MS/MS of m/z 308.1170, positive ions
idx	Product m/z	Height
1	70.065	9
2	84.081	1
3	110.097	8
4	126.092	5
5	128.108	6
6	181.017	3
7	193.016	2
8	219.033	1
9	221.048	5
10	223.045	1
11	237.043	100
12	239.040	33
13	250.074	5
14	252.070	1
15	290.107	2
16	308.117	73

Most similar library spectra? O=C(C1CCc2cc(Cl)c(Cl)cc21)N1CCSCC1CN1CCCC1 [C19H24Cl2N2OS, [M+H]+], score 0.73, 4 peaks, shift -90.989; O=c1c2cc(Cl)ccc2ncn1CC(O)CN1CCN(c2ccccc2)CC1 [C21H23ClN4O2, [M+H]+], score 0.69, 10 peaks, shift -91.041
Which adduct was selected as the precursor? [M+H]+
Formula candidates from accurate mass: C15H18ClN3O2 (+3.2 ppm), C9H20ClF2N3O4 (-4.3 ppm), C10H18FN5O3S (-5.6 ppm), C9H18F4N3O2P (+8.0 ppm), C8H14F5N5O2 (+9.6 ppm); 42 CHNOPSFCl formulas within 10 ppm
So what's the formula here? C15H18ClN3O2
Assign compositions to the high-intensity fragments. 237.043 C11H10ClN2O2+, 110.097 C7H12N+, 70.065 C4H8N+
Anyone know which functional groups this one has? alcohol, tertiary amine, benzene ring, pyrimidine, aryl chloride
Structure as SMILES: CN(CC(O)Cn1cnc2c(Cl)cccc2c1=O)C1CC1
Instrument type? Bruker timsTOF Pro 2
Which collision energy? 20 eV
Collision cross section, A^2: 168.7
